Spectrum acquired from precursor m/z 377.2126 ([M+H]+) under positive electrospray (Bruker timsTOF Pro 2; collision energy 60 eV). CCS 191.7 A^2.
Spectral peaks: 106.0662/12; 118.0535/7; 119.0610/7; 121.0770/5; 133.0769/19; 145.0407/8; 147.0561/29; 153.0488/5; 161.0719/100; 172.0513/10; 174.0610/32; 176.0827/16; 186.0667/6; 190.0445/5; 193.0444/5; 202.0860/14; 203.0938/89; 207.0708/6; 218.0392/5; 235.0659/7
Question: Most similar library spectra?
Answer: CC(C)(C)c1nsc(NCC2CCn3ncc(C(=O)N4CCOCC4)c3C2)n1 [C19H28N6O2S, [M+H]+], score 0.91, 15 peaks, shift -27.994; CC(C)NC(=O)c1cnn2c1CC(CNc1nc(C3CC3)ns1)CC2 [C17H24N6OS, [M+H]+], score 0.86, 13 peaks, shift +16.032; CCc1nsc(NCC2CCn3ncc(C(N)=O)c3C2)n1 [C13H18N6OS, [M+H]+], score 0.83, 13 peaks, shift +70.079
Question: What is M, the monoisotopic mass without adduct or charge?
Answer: 376.2045
Question: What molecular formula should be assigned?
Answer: C18H28N6OS
Question: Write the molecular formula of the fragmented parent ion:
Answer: C18H29N6OS+
Question: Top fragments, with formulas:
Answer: 161.0719 C9H9N2O+, 147.0561 C8H7N2O+, 133.0769 C8H9N2+
Question: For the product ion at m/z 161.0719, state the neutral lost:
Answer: C9H20N4S
Question: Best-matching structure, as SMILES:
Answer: CC(C)NC(=O)c1cnn2c1CC(CNc1nc(C(C)(C)C)ns1)CC2
